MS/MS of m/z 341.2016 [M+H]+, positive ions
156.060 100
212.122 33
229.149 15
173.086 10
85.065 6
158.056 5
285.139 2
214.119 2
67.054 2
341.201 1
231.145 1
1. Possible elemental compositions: C16H28N4O2S (+3.0 ppm), C13H27ClF2N6 (-3.1 ppm), C15H32O6S (+6.9 ppm), C20H30ClFO (-7.6 ppm), C13H24N8O3 (-8.3 ppm); 32 CHNOPSFCl formulas within 10 ppm
2. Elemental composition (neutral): C16H28N4O2S
3. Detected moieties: amide, thioether
4. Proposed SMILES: CSc1nnc(CCCNC(=O)C2CCOCC2)n1CC(C)C
5. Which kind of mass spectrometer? Bruker timsTOF Pro 2
6. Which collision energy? 40 eV
7. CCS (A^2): 188.0
